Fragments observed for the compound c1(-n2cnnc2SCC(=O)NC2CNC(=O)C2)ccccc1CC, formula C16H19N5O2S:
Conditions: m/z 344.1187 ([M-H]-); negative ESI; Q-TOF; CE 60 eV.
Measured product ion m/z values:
over 30% | 98.9889	172.0885
5 to 30% | 99.9963	130.0532	145.0759
up to 5% | 72.9744	82.0274	204.0627
CCS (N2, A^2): 182.5
